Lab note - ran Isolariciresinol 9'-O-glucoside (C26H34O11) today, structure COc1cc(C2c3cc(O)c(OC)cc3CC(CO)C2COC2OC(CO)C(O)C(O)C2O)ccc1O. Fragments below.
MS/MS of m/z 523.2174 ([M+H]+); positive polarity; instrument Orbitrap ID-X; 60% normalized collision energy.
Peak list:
57.0697 100 C4H9+
71.0852 40 C5H11+
129.0699 22 C10H9+
159.0803 23 C11H11O+
174.0677 38 C11H10O2+
189.0910 54 C12H13O2+
201.0911 26 C13H13O2+
219.1018 34 C13H15O3+
